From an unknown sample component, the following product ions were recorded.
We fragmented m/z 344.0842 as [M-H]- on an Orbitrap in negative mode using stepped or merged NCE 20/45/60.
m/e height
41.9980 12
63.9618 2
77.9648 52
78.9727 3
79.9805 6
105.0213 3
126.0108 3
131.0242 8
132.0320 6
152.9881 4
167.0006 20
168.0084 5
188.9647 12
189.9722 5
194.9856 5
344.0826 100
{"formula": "C14H20ClN3O3S", "smiles": "c1(S(N)(=O)=O)cc(C(=O)NN2C(C)CCCC2C)ccc1Cl", "name": "clopamide"}
